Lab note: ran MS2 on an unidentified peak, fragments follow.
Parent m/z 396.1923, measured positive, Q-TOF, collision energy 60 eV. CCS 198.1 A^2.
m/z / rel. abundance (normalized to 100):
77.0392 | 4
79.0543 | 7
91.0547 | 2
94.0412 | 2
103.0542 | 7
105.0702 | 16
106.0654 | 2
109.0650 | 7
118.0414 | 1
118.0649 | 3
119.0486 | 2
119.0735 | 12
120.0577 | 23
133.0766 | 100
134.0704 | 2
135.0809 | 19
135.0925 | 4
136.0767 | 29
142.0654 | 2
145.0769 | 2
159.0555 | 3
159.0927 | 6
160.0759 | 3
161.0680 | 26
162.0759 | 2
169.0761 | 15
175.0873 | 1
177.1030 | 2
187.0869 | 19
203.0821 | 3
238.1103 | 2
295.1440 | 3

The [M+H]+ assignment implies a neutral mass of 396.1923 - 1.0073 = 395.1850 Da.
10 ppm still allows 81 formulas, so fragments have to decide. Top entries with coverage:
C22H25N3O4 +1.3 ppm, 99%
C19H26FN3O5 -1.6 ppm, 99%
C16H26N7O3P +3.9 ppm, 99%
Result: C22H25N3O4 (+1.3 ppm, RDBE 12). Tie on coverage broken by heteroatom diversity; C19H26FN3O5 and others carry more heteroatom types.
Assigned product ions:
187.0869 C11H11N2O+, loss of C11H15NO3
169.0761 C11H9N2+, loss of C11H17NO4
136.0767 C8H10NO+, loss of C14H16N2O3
135.0809 C9H11O+, loss of C13H15N3O3
133.0766 C8H9N2+, loss of C14H17NO4
119.0735 C8H9N+, loss of C14H17N2O4
105.0702 C8H9+, loss of C14H17N3O4
Pieces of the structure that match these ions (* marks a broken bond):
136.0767 *NC(*)c1ccc(OC)cc1
135.0809 *CC(*)c1ccc(OC)cc1
133.0766 *Nc1ccc2c(c1)CCN2*
119.0735 *c1ccc2c(c1)CCN2*
Spectrum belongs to N-(1-acetyl-2,3-dihydro-1H-indol-5-yl)-3-acetamido-3-(4-methoxyphenyl)propanamide (C22H25N3O4); structure given as COc1ccc(C(CC(=O)Nc2ccc3c(c2)CCN3C(C)=O)NC(C)=O)cc1.
